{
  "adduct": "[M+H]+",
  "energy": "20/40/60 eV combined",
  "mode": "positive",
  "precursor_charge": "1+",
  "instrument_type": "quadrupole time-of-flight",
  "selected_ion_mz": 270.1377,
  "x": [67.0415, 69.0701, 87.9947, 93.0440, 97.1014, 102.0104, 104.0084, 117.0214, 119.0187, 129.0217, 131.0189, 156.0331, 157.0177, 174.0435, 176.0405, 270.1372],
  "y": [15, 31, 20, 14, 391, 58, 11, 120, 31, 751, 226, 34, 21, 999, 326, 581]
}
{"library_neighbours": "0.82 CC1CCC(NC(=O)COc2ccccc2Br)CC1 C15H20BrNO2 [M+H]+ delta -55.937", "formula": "C13H20ClN3O", "groups": "amide; pyrazole; aryl chloride", "smiles": "Cc1c(Cl)cnn1CC(=O)NC1CCCCC1C", "name": "2-(4-chloro-5-methyl-1H-pyrazol-1-yl)-N-(2-methylcyclohexyl)acetamide"}
